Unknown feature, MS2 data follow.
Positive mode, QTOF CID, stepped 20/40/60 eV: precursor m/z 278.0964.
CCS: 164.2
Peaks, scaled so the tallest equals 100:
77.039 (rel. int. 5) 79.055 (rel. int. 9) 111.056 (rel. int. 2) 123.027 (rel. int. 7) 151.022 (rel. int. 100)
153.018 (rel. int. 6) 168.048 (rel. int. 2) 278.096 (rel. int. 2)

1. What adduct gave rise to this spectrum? [M+H]+
2. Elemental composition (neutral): C13H15N3O2S
3. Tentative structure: C1Cc2cc(C(=O)NCCc3nc(C)no3)sc2C1
4. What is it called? N-[2-(3-methyl-1,2,4-oxadiazol-5-yl)ethyl]-4H,5H,6H-cyclopenta[b]thiophene-2-carboxamide
